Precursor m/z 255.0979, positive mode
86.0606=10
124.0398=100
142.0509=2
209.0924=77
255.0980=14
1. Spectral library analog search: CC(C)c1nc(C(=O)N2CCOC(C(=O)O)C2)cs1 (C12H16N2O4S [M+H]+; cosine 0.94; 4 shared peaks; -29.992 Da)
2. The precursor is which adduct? [M+H]+
3. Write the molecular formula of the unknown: C11H14N2O5
4. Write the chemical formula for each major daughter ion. 209.0924 C10H13N2O3+, 124.0398 C6H6NO2+, 86.0606 C4H8NO+
5. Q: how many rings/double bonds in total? 6
6. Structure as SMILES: O=C(c1ncoc1CC)N1CCOC(C(=O)O)C1
7. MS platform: Bruker timsTOF Pro 2
8. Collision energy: 20 eV
9. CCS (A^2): 151.8
